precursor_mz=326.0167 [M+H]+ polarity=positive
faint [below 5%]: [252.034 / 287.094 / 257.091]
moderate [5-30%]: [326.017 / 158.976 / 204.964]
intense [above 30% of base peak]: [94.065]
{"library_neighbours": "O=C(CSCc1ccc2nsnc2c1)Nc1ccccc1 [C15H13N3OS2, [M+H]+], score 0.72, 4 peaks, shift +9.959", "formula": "C15H13Cl2NOS", "fragments": "204.964 C8H7Cl2S+; 158.976 C7H5Cl2+; 94.065 C6H8N+", "smiles": "O=C(CSCc1c(Cl)cccc1Cl)Nc1ccccc1", "instrument": "Orbitrap ID-X", "collision_energy": "15% (normalized)"}
